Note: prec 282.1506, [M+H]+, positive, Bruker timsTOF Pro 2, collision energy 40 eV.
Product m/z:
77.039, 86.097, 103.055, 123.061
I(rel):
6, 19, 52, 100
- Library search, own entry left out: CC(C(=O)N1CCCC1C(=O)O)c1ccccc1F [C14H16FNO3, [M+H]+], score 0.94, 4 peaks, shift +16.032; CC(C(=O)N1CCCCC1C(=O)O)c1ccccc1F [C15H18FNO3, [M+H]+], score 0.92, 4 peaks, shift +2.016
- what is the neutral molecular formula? C15H20FNO3
- Which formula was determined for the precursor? C15H21FNO3+
- Write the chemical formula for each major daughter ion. 123.061 C8H8F+; 103.055 C8H7+; 86.097 C5H12N+
- Canonical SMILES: CCC(C)C(NC(=O)C(C)c1ccccc1F)C(=O)O
